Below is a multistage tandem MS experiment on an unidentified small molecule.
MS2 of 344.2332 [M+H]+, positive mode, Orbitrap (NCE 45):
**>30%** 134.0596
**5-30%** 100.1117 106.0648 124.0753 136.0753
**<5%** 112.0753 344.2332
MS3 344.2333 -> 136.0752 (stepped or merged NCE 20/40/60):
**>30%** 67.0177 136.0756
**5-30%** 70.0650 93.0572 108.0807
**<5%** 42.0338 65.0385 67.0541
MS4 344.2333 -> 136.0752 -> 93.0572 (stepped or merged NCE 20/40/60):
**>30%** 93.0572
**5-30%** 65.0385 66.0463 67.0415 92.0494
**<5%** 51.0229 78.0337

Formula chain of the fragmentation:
C20H30N3O2+ -(C12H20N2O)-> C8H10NO+ -(C2H3O)-> C6H7N+
FORMULA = C20H29N3O2
SMILES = Cc1ccc(C(=O)N2CCC(C(=O)N3CCC(C)CC3)CC2)c(C)n1
